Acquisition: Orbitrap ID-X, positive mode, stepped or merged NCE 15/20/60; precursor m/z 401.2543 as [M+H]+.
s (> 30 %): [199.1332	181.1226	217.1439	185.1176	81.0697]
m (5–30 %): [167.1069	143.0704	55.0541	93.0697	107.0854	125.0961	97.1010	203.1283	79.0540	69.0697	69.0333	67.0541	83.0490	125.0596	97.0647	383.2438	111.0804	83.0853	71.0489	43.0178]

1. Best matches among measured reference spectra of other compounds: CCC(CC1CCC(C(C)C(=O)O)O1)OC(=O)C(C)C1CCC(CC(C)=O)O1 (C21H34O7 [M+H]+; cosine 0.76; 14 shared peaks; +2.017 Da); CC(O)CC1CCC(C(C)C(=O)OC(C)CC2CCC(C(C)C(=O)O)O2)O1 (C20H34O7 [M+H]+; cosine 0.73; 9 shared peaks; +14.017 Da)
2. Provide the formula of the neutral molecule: C21H36O7
3. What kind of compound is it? Carboxylic acids and derivatives / Dicarboxylic acids and derivatives
4. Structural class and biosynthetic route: Polyketides > Polyethers > Macrotetrolides
5. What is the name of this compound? Bonactin
6. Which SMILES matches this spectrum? C(O)(CC)CC1CCC(C(C)C(=O)OC(C)CC2CCC(C(C)C(=O)O)O2)O1
7. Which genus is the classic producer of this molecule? Streptomyces
